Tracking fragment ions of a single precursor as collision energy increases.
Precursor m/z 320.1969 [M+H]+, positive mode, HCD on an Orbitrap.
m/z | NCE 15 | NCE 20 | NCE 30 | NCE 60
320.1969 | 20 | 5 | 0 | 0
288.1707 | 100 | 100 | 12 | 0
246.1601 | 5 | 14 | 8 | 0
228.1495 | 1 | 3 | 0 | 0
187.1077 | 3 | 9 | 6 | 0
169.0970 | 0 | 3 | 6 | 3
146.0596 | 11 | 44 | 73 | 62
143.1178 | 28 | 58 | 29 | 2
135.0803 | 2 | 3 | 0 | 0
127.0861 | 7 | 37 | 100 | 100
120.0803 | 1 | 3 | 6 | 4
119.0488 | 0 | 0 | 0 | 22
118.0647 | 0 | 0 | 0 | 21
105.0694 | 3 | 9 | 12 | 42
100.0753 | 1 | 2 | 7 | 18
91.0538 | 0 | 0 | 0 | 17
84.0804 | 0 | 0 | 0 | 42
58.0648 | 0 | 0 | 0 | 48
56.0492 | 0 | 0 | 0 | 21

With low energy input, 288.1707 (C16H22N3O2+) is the prominent product ion; with high energy input, 127.0861 (C6H11N2O+) is.
Q: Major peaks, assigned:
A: 288.1707 C16H22N3O2+, 246.1601 C14H20N3O+, 146.0596 C9H8NO+, 143.1178 C7H15N2O+, 127.0861 C6H11N2O+, 119.0488 C8H7O+, 118.0647 C8H8N+, 105.0694 C8H9+
Q: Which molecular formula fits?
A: C17H25N3O3
Q: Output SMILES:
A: C(C)(=O)N1CCCN(C(=O)NCc2ccccc2COC)CC1
